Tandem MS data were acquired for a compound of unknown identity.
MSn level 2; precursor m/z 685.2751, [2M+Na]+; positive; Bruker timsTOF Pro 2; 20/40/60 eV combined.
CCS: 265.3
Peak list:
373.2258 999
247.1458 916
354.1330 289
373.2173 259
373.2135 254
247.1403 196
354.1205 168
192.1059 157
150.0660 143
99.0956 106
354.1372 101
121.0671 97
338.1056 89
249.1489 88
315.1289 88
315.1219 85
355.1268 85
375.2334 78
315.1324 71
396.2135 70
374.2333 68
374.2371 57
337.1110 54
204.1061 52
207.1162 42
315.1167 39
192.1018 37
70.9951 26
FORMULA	C16H18FN5O2
GROUPS	amide, aniline nitrogen, benzene ring, piperazine, pyrazole, aryl fluoride
SMILES	CC1CN(c2cccc(F)c2)CCN1C(=O)c1cc(C(N)=O)[nH]n1
